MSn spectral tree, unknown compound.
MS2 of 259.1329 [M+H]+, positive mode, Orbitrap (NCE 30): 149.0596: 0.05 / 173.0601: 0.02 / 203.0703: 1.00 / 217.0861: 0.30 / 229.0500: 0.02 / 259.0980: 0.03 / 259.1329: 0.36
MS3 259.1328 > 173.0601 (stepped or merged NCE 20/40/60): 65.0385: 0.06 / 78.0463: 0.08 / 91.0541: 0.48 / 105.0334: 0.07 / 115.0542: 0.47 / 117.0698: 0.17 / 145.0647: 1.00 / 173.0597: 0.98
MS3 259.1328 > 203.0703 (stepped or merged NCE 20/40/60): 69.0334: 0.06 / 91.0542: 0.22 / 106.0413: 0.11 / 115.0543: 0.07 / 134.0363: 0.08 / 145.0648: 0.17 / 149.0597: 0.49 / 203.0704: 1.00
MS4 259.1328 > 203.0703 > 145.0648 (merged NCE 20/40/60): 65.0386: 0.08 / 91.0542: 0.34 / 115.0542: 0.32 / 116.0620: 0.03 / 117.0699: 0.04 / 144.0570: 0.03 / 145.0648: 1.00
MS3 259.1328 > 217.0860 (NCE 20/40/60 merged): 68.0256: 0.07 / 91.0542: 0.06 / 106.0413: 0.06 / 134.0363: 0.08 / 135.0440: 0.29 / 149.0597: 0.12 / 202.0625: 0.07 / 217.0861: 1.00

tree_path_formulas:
C16H19O3+ -(C5H10O)-> C11H9O2+
C16H19O3+ -(C4H8)-> C12H11O3+ -(C2H2O2)-> C10H9O+
C16H19O3+ -(C3H6)-> C13H13O3+
1. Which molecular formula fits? C16H18O3
2. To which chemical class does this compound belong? 1-benzopyrans
3. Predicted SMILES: c1(C)cccc2oc(OC)c(C(C)(C)C=C)c(=O)c12
